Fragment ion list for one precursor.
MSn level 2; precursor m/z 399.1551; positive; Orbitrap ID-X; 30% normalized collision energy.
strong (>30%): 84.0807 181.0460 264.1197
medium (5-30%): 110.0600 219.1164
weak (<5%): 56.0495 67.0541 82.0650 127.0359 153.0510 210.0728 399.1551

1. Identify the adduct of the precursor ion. [M+H]+
2. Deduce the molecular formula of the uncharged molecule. C19H24F2N2O3S
3. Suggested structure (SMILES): O=C(C1CC1c1c(F)cccc1F)N1CCC(N2CCS(=O)(=O)CC2)CC1
